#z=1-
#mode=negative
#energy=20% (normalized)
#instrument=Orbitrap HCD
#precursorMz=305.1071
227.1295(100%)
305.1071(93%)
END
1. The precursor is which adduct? [M-H]-
2. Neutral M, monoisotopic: 306.1150
3. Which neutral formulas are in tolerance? C14H18N4O2S (-2.2 ppm), C15H19N2O3P (+3.4 ppm), C10H21ClF2N2O4 (-4.6 ppm), C13H23Cl2F3 (+4.9 ppm); 21 CHNOPSFCl formulas within 5 ppm
4. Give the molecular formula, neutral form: C14H18N4O2S
5. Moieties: sulfonamide, benzene ring, pyrrolidine, pyrimidine
6. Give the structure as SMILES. CS(=O)(=O)N1CCC(CNc2ncnc3ccccc23)C1
